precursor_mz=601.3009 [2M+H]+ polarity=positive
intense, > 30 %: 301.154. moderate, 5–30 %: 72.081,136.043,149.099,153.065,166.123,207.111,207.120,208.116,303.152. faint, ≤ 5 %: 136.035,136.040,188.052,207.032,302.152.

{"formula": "C17H20N2O3", "precursor_ion": "C34H41N4O6+", "fragments": "301.154 C17H21N2O3+; 207.111 C11H15N2O2+; 166.123 C10H16NO+; 153.065 C7H9N2O2+; 136.040 C7H6NO2+; 72.081 C4H10N+", "smiles": "Cc1cc(=O)c(C(=O)NC(C)C(C)Oc2ccccc2)c[nH]1", "name": "6-methyl-4-oxo-N-(3-phenoxybutan-2-yl)-1,4-dihydropyridine-3-carboxamide", "instrument": "Bruker timsTOF Pro 2", "collision_energy": "stepped 20/40/60 eV", "ccs": "235.1"}
